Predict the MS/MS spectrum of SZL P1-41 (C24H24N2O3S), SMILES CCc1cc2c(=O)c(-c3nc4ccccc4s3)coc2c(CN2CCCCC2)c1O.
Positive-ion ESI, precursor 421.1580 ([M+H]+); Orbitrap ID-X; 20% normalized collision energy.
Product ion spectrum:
86.0960[100];421.1581[42];336.0687[31];58.0648[6]
